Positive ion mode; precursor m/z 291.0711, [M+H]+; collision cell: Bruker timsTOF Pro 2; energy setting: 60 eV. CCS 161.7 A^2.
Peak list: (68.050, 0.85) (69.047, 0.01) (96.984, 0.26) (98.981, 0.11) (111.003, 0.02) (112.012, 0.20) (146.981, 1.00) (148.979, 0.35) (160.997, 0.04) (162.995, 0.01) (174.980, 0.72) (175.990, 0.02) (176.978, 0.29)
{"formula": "C12H13ClF2N2O2", "smiles": "COC1CNCC1NC(=O)c1cc(F)c(F)cc1Cl"}
